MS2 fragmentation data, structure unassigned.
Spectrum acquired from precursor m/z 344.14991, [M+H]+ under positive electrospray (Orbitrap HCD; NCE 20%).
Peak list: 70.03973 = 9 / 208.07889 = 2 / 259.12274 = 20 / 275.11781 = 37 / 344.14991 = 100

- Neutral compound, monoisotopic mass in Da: 343.1433
- Key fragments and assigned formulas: 275.11781 C18H15N2O+, 259.12274 C18H15N2+, 70.03973 C2H4N3+
- Which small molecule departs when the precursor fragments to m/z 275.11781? C2H3N3
- Formula: C20H17N5O
- Which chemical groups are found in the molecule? amide, benzene ring, pyridine
- Annotation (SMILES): CCc1ccc(-c2cc(C(=O)Nn3cnnc3)c3ccccc3n2)cc1
